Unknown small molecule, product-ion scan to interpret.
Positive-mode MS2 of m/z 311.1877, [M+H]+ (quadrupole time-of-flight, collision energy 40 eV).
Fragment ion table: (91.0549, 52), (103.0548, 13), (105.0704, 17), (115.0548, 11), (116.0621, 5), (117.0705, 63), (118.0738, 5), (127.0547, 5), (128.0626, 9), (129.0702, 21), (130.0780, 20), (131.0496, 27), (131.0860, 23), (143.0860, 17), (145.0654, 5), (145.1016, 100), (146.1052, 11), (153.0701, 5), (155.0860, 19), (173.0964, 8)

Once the [M+H]+ adduct is accounted for, M = 311.1877 - 1.0073 = 310.1804 Da.
Entry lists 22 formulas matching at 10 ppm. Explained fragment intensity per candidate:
C15H23FN4O2 -0.3 ppm, 94%
C16H27N2O2P -1.9 ppm, 94%
C18H22N4O +3.4 ppm, 96%
Assigned: C18H22N4O; ppm error +3.4; rings + double bonds 10.
Interpretation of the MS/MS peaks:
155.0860 C12H11+, loss of C6H12N4O
145.1016 C11H13+, loss of C7H10N4O
131.0860 C10H11+, loss of C8H12N4O
131.0496 C9H7O+, loss of C9H16N4
130.0780 C10H10+, loss of C8H13N4O
129.0702 C10H9+, loss of C8H14N4O
117.0705 C9H9+, loss of C9H14N4O
105.0704 C8H9+, loss of C10H14N4O
91.0549 C7H7+, loss of C11H16N4O; benzyl/tropylium
ID: O=C(N1CCC(c2nnc[nH]2)C1)C1(CCc2ccccc2)CC1  FORMULA: C18H22N4O
